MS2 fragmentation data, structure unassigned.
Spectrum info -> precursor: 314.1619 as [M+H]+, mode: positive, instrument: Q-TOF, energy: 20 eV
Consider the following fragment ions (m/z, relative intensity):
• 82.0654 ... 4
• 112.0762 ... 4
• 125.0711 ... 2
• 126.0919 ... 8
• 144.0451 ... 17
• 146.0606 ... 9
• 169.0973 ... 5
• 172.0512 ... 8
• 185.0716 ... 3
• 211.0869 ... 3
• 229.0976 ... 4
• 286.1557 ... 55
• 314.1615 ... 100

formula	C16H19N5O2
smiles	CN1CCOC2CN(C(=O)c3ccccc3-n3ccnn3)CC21
